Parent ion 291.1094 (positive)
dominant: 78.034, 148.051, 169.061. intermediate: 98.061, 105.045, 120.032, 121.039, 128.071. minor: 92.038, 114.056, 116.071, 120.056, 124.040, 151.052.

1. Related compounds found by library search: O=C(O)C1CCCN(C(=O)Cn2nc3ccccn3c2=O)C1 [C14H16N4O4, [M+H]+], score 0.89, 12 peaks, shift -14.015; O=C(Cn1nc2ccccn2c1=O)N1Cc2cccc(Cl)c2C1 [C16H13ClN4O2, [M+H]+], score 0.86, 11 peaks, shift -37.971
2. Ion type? [M+H]+
3. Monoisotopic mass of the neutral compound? 290.1015
4. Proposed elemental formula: C13H14N4O4
5. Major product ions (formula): 148.051 C7H6N3O+; 128.071 C6H10NO2+; 98.061 C5H8NO+; 78.034 C5H4N+
6. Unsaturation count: 9
7. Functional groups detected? carboxylic acid, amide, pyridine, pyrrolidine
8. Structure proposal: O=C(O)C1CCN(C(=O)Cn2nc3ccccn3c2=O)C1
9. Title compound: 1-(2-{3-oxo-2H,3H-[1,2,4]triazolo[4,3-a]pyridin-2-yl}acetyl)pyrrolidine-3-carboxylic acid
10. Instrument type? Bruker timsTOF Pro 2
11. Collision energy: 40 eV
12. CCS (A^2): 162.4
